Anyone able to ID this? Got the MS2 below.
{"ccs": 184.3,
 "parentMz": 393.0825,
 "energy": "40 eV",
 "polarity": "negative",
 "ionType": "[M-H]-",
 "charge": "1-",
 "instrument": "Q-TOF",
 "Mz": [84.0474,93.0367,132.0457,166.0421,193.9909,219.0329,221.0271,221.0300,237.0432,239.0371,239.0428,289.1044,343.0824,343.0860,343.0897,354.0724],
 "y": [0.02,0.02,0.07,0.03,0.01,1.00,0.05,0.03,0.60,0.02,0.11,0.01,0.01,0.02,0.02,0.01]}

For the [M-H]- case the neutral comes to 393.0825 + 1.0073 = 394.0898 Da.
197 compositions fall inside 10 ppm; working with C19H17ClF2N2O3 (+0.5 ppm; RDBE 11).
Which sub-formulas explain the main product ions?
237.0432 C11H10ClN2O2-, loss of C8H6F2O
219.0329 C11H8ClN2O-, loss of C8H8F2O2
166.0421 C9H9ClN-, loss of C10H7F2NO3
132.0457 C8H6NO-, loss of C11H10ClF2NO2
Substructures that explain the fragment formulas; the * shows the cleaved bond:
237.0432 *NC(=O)c1ccc(Cl)cc1N1CCCC1=O
132.0457 *C(=O)NCc1ccccc1*
Answer: 4-chloro-N-{[2-(difluoromethoxy)phenyl]methyl}-2-(2-oxopyrrolidin-1-yl)benzamide; C19H17ClF2N2O3; O=C(NCc1ccccc1OC(F)F)c1ccc(Cl)cc1N1CCCC1=O
